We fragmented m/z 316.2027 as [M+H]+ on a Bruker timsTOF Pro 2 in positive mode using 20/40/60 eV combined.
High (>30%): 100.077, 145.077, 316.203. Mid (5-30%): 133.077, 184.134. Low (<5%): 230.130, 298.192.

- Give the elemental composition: C18H25N3O2
- Predicted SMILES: Cn1c(CN2CCOCC2C2CCCC2O)nc2ccccc21
- Best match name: 2-{4-[(1-methyl-1H-1,3-benzodiazol-2-yl)methyl]morpholin-3-yl}cyclopentan-1-ol
